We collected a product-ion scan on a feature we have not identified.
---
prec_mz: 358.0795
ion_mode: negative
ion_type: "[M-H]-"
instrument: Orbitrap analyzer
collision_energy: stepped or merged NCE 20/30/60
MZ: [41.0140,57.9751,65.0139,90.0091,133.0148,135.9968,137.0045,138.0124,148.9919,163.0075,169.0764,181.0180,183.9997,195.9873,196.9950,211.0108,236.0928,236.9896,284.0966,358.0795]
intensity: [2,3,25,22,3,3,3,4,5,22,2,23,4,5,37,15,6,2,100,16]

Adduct [M-H]- -> M = 358.0795 + 1.0073 = 359.0868 Da
Within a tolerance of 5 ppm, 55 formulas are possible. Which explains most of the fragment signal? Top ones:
C15H19ClFN3O2S -0.8 ppm, 92%
C13H15F2N5O3S +1.1 ppm, 97%
C16H17N5OS2 -1.9 ppm, 100%
C10H16F3N5O4S -2.0 ppm, 87%
Rather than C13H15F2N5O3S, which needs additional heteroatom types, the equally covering C16H17N5OS2 is selected (-1.9 ppm, RDBE 11).
Explained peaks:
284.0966 C14H14N5S-, loss of C2H2OS
211.0108 C7H7N4S2-, loss of C9H9NO
196.9950 C6H5N4S2-, loss of C10H11NO
183.9997 C6H6N3S2-, loss of C10H10N2O
163.0075 C6H3N4S-, loss of C10H13NOS
148.9919 C5HN4S-, loss of C11H15NOS
138.0124 C5H4N3S-, loss of C11H12N2OS
57.9751 CNS-, loss of C15H16N4OS
Match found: C16H17N5OS2 / CSc1nc(N)nc(SCC(=O)Nc2c(C)cccc2C)c1C#N
